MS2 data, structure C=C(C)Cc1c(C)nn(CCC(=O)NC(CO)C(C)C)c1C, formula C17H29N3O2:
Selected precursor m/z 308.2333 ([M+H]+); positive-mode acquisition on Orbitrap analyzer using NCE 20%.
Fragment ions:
mz,intensity
140.1069,73
151.1230,65
158.1175,49
205.1336,100
223.1440,7
308.2333,69
